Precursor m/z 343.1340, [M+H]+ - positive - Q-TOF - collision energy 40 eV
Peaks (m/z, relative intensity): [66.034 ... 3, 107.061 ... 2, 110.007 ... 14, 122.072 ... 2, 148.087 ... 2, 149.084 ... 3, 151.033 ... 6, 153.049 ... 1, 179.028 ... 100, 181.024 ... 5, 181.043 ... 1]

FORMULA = C16H18N6OS
SMILES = Cc1nn(C)c2sc(C(=O)N3CCN(c4ncccn4)CC3)cc12
